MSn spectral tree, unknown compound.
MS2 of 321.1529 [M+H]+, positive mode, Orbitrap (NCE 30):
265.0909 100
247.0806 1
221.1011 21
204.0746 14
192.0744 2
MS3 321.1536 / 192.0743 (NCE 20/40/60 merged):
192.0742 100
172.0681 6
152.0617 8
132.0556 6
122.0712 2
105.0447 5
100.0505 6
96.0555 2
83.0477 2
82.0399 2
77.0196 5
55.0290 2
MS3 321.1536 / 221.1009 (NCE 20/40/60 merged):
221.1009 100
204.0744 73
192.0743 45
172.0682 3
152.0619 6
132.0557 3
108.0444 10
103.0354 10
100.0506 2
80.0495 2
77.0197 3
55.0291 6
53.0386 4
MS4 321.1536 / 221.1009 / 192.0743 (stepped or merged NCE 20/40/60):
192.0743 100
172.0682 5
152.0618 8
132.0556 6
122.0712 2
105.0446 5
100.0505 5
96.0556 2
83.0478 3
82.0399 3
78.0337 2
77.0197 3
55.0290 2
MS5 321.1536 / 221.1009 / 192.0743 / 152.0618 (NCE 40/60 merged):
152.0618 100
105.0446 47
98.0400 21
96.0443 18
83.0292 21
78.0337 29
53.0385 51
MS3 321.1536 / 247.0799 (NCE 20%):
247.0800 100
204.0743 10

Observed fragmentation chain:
C13H20F3N4O2+, minus C6H11NO2 gives C7H9F3N3+
C13H20F3N4O2+, minus C5H8O2 gives C8H12F3N4+, minus CH3N gives C7H9F3N3+, minus F2H2 gives C7H7FN3+
C13H20F3N4O2+, minus C4H10O gives C9H10F3N4O+
- Molecular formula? C13H19F3N4O2
- 2D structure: CC(C)(C)OC(=O)NCc1nnc2n1CC(C(F)(F)F)CC2
